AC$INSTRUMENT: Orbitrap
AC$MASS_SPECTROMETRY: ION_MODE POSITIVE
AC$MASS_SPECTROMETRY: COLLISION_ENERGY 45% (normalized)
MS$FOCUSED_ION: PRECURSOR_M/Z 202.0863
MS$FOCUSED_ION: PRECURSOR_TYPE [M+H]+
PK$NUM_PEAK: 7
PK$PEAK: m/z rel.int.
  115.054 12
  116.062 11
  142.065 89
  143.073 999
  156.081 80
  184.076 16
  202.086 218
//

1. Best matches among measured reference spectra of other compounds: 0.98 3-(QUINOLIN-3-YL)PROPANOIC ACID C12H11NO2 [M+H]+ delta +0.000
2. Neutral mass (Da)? 201.0790
3. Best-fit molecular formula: C12H11NO2
4. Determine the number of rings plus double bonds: 8
5. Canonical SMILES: O=C(O)CCc1cncc2ccccc12
